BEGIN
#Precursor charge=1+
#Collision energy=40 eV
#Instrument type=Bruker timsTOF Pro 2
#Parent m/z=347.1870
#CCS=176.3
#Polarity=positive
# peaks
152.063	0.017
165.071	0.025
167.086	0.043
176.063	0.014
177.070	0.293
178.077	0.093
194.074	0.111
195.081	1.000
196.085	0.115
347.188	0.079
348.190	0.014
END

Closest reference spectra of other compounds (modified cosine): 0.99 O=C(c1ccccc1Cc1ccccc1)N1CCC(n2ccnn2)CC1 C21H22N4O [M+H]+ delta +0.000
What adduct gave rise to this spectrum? [M+H]+
Formula: C21H22N4O
Major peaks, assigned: 195.081 C14H11O+, 177.070 C14H9+, 167.086 C13H11+
Annotated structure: CCc1nnc2n1CCN(C(=O)c1ccccc1Cc1ccccc1)C2
